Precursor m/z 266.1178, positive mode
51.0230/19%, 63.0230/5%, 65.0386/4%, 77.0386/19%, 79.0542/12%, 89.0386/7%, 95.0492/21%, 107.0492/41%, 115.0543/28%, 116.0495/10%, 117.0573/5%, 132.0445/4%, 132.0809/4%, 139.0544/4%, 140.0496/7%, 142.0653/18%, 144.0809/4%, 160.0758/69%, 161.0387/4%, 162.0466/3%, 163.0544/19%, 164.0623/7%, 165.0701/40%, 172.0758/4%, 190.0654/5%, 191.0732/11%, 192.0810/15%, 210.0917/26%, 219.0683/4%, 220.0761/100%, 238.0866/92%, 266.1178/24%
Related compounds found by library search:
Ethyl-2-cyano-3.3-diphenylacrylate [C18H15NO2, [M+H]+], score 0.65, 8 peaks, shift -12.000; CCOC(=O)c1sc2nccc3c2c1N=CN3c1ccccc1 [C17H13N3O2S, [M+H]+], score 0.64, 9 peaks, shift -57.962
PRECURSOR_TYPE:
[M+H]+
Elemental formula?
C17H15NO2
Major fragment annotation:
238.0866 C15H12NO2+, 220.0761 C15H10NO+, 160.0758 C10H10NO+
Structure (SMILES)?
CCOc1ccccc1C=C1C(=O)Nc2ccccc21
Which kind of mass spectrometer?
Orbitrap ID-X, MSn scans merged into one pseudo-MS2
Energy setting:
stepped or merged NCE 20/30/40/60
